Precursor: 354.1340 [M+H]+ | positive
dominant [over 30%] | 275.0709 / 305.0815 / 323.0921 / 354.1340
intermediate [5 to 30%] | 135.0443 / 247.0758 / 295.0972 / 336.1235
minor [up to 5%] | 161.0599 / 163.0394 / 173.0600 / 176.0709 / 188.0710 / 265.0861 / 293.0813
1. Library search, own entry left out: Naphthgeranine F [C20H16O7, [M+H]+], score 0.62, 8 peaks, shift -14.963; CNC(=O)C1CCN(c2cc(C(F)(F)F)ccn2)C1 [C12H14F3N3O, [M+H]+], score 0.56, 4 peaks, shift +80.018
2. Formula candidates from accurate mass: C13H25ClN3O4P (-1.1 ppm), C20H19NO5 (+1.1 ppm), C15H19F4NO4 (+4.8 ppm); 34 CHNOPSFCl formulas within 5 ppm
3. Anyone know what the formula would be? C20H19NO5
4. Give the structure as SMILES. CN1Cc2c(ccc3c2OCO3)C2C(O)Cc3cc4c(cc3C21)OCO4
5. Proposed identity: Chelidonine
6. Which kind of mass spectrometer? Orbitrap ID-X
7. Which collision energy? 30% (normalized)
